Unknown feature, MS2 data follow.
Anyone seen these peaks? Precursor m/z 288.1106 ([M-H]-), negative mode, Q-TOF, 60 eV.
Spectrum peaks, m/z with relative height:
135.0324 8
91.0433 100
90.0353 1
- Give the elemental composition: C13H15N5O3
- Elucidated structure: CCCOC(=O)c1ccc(NC(=O)Cn2cnnn2)cc1
